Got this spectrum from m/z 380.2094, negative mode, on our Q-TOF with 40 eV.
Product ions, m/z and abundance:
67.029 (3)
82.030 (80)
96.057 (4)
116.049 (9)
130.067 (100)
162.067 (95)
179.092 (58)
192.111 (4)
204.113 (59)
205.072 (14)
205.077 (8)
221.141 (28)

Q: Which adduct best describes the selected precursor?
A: [M-H]-
Q: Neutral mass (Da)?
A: 381.2165
Q: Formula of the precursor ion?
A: C21H26N5O2-
Q: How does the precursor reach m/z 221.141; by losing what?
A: C10H9NO
Q: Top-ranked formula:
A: C21H27N5O2
Q: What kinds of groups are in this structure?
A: lactam, urea, benzene ring, pyrazole
Q: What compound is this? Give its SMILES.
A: CC1c2ccccc2CN1C(=O)NC1CCC(=O)NC1c1ccnn1C(C)C
